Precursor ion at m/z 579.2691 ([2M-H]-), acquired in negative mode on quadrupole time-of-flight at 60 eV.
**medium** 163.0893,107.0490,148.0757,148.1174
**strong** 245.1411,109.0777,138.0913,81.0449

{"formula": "C14H18N4O3", "fragments": "245.1411 C13H17N4O-; 148.0757 C9H10NO-; 138.0913 C8H12NO-; 107.0490 C7H7O-", "smiles": "O=C(O)c1cn(C2CCN(C(=O)C3CC=CCC3)C2)nn1", "name": "1-[1-(cyclohex-3-ene-1-carbonyl)pyrrolidin-3-yl]-1H-1,2,3-triazole-4-carboxylic acid"}
